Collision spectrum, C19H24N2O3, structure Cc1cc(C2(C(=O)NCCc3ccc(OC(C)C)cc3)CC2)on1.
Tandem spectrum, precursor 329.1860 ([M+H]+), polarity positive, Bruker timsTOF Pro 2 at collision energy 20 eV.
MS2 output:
94.0664 / 3 C6H8N+; 121.0659 / 98 C8H9O+; 150.0559 / 7 C8H8NO2+; 163.1128 / 49 C11H15O+; 287.1402 / 100 C16H19N2O3+; 329.1877 / 16 C19H25N2O3+.
